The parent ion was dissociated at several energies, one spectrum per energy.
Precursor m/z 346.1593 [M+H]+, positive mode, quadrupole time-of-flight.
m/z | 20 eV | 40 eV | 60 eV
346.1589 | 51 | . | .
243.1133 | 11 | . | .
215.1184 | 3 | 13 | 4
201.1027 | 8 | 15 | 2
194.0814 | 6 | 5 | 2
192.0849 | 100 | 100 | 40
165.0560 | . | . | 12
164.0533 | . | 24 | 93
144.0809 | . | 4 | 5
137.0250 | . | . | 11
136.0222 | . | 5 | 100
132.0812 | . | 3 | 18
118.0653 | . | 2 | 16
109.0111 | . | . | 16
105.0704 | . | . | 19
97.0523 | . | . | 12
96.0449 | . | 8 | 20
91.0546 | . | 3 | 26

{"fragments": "243.1133 C14H15N2O2+; 215.1184 C13H15N2O+; 201.1027 C12H13N2O+; 192.0849 C11H14NS+; 164.0533 C9H10NS+; 132.0812 C9H10N+; 118.0653 C8H8N+; 97.0523 C5H7NO+", "formula": "C18H23N3O2S", "smiles": "Cc1cc(CN(C)C(=O)C(c2ccccc2)N2CCSCC2)no1", "name": "N-methyl-N-[(5-methyl-1,2-oxazol-3-yl)methyl]-2-phenyl-2-(thiomorpholin-4-yl)acetamide"}
